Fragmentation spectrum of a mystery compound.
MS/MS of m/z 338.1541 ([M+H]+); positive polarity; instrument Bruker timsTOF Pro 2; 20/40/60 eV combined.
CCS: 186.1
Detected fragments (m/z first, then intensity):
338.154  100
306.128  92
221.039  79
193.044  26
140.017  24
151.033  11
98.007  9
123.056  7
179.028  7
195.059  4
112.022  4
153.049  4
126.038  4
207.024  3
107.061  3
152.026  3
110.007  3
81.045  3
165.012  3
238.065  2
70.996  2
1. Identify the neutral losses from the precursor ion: CH4O (methanol) to 306.128
2. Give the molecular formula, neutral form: C16H23N3O3S
3. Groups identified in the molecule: amide; methoxy; thiazole
4. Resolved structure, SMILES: CCC(C)(CNC(=O)c1sc(-c2c(C)noc2C)nc1C)OC
5. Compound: 2-(3,5-dimethyl-1,2-oxazol-4-yl)-N-(2-methoxy-2-methylbutyl)-4-methyl-1,3-thiazole-5-carboxamide
